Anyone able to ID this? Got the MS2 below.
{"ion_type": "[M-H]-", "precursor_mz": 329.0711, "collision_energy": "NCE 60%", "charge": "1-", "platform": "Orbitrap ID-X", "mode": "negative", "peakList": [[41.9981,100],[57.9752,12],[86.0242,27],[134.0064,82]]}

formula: C15H14N4O3S
smiles: O=C(NC(CO)CO)c1nccnc1-c1nc2ccccc2s1
